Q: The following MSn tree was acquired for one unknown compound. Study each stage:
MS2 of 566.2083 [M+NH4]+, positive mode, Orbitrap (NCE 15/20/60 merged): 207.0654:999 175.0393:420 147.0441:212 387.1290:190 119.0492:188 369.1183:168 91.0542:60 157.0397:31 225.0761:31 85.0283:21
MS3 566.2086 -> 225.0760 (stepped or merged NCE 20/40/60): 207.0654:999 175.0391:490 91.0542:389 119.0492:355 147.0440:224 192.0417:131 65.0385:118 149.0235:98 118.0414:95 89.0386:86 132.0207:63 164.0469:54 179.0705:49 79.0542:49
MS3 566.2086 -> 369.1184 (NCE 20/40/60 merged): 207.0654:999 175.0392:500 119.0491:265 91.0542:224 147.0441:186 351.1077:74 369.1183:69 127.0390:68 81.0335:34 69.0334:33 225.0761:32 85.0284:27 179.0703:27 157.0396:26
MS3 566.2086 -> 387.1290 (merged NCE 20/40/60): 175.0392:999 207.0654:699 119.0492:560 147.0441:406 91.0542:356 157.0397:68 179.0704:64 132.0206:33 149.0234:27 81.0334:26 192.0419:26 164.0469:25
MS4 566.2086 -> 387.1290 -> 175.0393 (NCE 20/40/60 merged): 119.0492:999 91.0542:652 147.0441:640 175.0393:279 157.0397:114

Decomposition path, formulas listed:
C23H36NO15+ -(C12H23NO10)-> C11H13O5+
C23H36NO15+ -(C6H15NO6)-> C17H21O9+
C23H36NO15+ -(C6H13NO5)-> C17H23O10+ -(C7H16O7)-> C10H7O3+
Q: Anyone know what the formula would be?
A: C23H32O15
Q: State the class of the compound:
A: Phenylpropanoids and polyketides > Cinnamic acids and derivatives > Hydroxycinnamic acids and derivatives
Q: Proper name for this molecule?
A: Sibiricose A1
Q: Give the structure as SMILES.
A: COc1cc(C=CC(=O)OCC2OC(OC3(CO)OC(CO)C(O)C3O)C(O)C(O)C2O)cc(OC)c1O
Q: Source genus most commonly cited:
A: Polygala
